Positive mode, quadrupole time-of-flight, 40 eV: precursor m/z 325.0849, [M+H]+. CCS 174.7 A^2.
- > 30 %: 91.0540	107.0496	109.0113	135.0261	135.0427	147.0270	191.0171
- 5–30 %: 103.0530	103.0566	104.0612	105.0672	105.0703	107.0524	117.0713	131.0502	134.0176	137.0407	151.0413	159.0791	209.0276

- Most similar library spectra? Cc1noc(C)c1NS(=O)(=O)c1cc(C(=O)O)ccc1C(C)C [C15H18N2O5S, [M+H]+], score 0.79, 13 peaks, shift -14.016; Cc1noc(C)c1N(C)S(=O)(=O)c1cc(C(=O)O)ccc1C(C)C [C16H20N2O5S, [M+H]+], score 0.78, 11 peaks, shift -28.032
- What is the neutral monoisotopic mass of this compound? 324.0780
- So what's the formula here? C14H16N2O5S
- Are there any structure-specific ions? 91.0540 = benzyl/tropylium
- Calculate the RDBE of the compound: 8
- Functional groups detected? carboxylic acid, sulfonamide, benzene ring
- Translate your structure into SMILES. Cc1oncc1NS(=O)(=O)c1cc(C(=O)O)ccc1C(C)C
